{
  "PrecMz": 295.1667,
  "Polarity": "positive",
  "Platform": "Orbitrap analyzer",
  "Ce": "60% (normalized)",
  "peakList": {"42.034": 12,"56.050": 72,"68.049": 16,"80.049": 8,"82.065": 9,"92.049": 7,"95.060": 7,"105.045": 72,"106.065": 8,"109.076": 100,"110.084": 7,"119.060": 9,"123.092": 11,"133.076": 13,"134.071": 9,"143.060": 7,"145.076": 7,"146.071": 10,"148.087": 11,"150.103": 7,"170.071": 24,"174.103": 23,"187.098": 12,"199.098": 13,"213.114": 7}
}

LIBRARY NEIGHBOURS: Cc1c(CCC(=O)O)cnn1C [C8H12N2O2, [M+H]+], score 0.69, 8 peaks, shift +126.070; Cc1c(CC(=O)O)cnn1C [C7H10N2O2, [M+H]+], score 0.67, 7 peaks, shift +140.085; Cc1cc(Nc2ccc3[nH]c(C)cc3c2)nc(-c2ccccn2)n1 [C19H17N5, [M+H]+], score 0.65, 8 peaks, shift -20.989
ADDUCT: [M+H]+
FORMULA: C16H18N6
FRAGMENTS: 199.098 C11H11N4+, 187.098 C10H11N4+, 170.071 C10H8N3+, 109.076 C6H9N2+, 105.045 C6H5N2+
RDBE: 11
SMILES: N(c1cc(C)nc(-c2cccnc2)n1)c1c(C)nn(C)c1C
